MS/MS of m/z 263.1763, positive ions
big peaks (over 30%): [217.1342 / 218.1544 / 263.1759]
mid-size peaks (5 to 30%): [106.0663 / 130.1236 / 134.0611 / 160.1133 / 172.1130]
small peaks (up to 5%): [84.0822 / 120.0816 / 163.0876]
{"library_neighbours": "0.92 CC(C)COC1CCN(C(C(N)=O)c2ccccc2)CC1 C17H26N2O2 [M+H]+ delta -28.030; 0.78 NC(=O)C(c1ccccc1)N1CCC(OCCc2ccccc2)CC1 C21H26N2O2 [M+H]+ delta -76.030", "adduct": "[M+H]+", "neutral_mass": "262.1681", "formula": "C15H22N2O2", "fragments": "218.1544 C14H20NO+, 217.1342 C13H17N2O+, 172.1130 C12H14N+, 163.0876 C9H11N2O+, 160.1133 C11H14N+, 134.0611 C8H8NO+, 130.1236 C7H16NO+, 106.0663 C7H8N+", "neutral_losses": "CH3NO (formamide (or NH3 + CO)) to 218.1544, C2H6O (ethanol) to 217.1342", "rdbe": "6", "groups": "amide; tertiary amine; benzene ring; piperidine", "smiles": "CCOC1CCN(C(C(N)=O)c2ccccc2)CC1", "instrument": "Bruker timsTOF Pro 2", "collision_energy": "20 eV", "ccs": "161.1"}
